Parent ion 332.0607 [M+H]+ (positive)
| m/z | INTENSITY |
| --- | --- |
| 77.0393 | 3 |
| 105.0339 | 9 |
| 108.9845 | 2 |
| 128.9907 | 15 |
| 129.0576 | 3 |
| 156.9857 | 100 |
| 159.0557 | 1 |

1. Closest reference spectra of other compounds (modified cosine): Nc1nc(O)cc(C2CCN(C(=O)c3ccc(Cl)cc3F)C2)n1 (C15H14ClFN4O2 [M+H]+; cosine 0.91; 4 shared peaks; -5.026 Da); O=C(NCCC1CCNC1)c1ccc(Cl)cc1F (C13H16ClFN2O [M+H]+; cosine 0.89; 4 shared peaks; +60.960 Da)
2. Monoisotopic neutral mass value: 331.0524
3. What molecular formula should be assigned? C16H11ClFN3O2
4. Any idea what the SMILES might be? O=C(NCc1noc(-c2ccccc2)n1)c1cc(Cl)ccc1F
5. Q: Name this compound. 5-chloro-2-fluoro-N-[(5-phenyl-1,2,4-oxadiazol-3-yl)methyl]benzamide
6. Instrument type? Bruker timsTOF Pro 2
7. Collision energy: 40 eV
